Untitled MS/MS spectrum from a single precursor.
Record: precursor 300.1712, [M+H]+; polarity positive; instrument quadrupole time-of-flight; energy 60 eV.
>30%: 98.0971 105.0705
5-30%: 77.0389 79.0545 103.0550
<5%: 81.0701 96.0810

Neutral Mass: 299.1634
Formula: C17H21N3O2
Rdbe: 9
Name: 2-(3-methylphenyl)-1-[2-(1,2,4-oxadiazol-3-yl)azepan-1-yl]ethan-1-one
Smiles: C(C(=O)N1CCCCCC1c1ncon1)c1cccc(C)c1
